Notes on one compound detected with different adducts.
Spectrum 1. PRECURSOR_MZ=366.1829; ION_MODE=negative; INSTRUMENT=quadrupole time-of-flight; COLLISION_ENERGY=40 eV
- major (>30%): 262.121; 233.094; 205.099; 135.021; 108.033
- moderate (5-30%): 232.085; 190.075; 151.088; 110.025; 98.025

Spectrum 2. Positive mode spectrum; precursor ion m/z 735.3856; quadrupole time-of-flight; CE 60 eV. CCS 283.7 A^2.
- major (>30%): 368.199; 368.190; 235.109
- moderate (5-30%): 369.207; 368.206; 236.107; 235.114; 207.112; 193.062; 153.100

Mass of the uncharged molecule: 367.1902 from 366.1829 as [M-H]-, 367.1892 from 735.3856 as [2M+H]+.
Which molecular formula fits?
C21H25N3O3
Annotated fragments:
from the [M-H]- precursor, 262.121 C13H16N3O3-, 233.094 C12H13N2O3-, 205.099 C11H13N2O2-, 135.021 C6H3N2O2-, 108.033 C5H4N2O-
Resolved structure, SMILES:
C(=O)(Nc1ccc(=O)n(CCC)c1)C1CC(=O)N(CCc2ccccc2)C1
